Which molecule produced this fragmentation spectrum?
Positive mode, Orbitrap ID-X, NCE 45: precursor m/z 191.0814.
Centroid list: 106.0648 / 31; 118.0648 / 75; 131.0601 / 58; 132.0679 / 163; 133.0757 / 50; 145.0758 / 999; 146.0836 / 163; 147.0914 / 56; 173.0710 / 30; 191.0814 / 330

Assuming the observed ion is [M+H]+, M is 191.0814 - 1.0073 = 190.0741 Da.
Mass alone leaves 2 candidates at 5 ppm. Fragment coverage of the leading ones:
C10H10N2O2 -0.5 ppm, 100%
C5H11ClN6 +4.0 ppm, 0%
The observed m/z 145.0758 matches C9H9N2+, which is contained in C10H10N2O2 and absent from C5H11ClN6.
Formula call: C10H10N2O2 | -0.5 ppm | RDBE 7
Explaining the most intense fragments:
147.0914 C9H11N2+, loss of carbon dioxide (CO2)
146.0836 C9H10N2+, loss of CHO2
145.0758 C9H9N2+, loss of formic acid (or H2O + CO) (CH2O2)
132.0679 C8H8N2+, loss of C2H3O2
131.0601 C8H7N2+, loss of acetic acid (C2H4O2)
Final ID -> Cc1ccc2c(c1)ncn2CC(=O)O | C10H10N2O2
